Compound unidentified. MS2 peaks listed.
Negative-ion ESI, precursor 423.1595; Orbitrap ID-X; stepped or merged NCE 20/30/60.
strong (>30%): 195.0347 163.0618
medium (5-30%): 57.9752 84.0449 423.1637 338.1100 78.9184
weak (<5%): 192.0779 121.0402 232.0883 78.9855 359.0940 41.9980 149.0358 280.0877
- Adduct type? [M-H]-
- Interpreted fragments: 84.0449 C4H6NO-
- MolecularFormula: C21H24N6O2S
- Total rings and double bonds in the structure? 13
- What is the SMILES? O=C(NCCc1c[nH]c2ccccc12)C1CCCN1c1nnc(N2CCCC2=O)s1
- Compound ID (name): N-[2-(1H-indol-3-yl)ethyl]-1-[5-(2-oxopyrrolidin-1-yl)-1,3,4-thiadiazol-2-yl]pyrrolidine-2-carboxamide
